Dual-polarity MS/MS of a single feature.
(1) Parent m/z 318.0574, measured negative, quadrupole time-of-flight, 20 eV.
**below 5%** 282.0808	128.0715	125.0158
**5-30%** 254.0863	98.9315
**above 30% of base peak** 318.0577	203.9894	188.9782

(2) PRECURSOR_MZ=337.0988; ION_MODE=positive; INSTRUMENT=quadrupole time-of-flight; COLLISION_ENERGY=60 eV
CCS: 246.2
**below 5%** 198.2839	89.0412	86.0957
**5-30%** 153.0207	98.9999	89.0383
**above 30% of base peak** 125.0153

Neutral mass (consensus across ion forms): 319.0647 from 318.0574 as [M-H]-, 319.0650 from 337.0988 as [M+NH4]+
Question: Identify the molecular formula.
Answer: C13H18ClNO4S
Question: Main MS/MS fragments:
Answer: from the [M+NH4]+ precursor, 125.0153 C7H6Cl+, 89.0383 C7H5+, 86.0957 C5H12N+
Question: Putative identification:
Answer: (2S)-2-(2-chloro-3-methylbenzenesulfonamido)-4-methylpentanoic acid
Question: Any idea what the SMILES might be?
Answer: Cc1cccc(S(=O)(=O)NC(CC(C)C)C(=O)O)c1Cl
